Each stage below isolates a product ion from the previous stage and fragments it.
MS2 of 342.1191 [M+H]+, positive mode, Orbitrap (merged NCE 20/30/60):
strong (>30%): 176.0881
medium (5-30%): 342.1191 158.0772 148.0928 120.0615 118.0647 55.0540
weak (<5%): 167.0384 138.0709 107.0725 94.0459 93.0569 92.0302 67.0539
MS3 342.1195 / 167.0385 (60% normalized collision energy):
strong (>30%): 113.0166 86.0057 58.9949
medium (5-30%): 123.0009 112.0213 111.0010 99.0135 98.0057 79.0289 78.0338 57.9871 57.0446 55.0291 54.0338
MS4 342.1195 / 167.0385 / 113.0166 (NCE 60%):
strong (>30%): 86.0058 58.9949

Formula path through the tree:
C14H18F2N5OS+, minus C8H11F2NO gives C6H7N4S+, minus C2H2N2 gives C4H5N2S+
{"formula": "C14H17F2N5OS", "smiles": "O=C(Nc1cn[nH]c1-c1nccs1)C1CCN(CC(F)F)CC1"}
